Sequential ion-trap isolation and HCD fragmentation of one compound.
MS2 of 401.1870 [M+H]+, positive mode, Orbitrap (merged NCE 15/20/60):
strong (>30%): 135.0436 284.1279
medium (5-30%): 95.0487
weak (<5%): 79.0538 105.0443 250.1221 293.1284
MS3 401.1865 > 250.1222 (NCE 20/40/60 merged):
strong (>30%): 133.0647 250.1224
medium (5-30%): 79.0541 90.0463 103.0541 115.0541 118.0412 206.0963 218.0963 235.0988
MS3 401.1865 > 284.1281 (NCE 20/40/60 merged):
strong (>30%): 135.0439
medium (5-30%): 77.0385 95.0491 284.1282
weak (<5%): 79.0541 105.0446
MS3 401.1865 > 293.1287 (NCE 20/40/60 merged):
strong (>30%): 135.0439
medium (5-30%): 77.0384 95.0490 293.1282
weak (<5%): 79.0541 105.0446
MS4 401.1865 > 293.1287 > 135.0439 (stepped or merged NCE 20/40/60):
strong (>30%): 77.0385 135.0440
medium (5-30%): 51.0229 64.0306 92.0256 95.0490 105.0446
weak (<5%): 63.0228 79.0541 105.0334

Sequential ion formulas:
C25H25N2O3+ -(C8H9NO2)-> C17H16NO+
C25H25N2O3+ -(C8H7N)-> C17H18NO3+
C25H25N2O3+ -(C7H8O)-> C18H17N2O2+ -(C10H10N2)-> C8H7O2+
Q: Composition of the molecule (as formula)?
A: C25H24N2O3
Q: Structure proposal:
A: COc1ccc(C(CNC(=O)c2ccccc2OC)c2c[nH]c3ccccc23)cc1
